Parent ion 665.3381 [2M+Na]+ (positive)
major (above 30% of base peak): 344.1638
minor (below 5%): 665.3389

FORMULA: C18H24FNO3
FRAGMENTS: 344.1638 C18H24FNNaO3+
INSTRUMENT: Bruker timsTOF Pro 2
COLLISION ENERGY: 20/40/60 eV combined
CCS: 270.8
